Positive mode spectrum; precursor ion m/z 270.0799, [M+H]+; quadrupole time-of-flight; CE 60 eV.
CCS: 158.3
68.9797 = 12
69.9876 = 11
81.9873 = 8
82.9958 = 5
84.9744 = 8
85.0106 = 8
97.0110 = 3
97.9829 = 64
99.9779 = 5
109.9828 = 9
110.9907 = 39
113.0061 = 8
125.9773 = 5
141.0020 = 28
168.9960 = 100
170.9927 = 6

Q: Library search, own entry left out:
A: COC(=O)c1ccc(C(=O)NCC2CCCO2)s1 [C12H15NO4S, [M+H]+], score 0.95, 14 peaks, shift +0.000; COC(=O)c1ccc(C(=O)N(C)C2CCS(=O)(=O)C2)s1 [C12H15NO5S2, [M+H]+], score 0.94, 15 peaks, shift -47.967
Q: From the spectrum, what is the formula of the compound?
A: C12H15NO4S
Q: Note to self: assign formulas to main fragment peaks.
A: 168.9960 C7H5O3S+, 141.0020 C6H5O2S+, 110.9907 C5H3OS+, 109.9828 C5H2OS+, 97.9829 C4H2OS+
Q: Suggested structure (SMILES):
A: COC(=O)c1ccc(C(=O)NC2CCOC2C)s1
